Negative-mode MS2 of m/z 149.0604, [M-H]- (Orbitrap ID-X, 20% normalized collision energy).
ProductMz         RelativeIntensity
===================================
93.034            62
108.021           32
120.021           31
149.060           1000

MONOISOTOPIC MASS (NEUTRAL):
150.0681
What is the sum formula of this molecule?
C9H10O2
Which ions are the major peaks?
120.021 C7H4O2-; 93.034 C6H5O-
Seeing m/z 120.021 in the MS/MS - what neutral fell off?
C2H5
2D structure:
CCC(=O)c1ccc(O)cc1
Proper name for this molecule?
4'-Hydroxypropiophenone
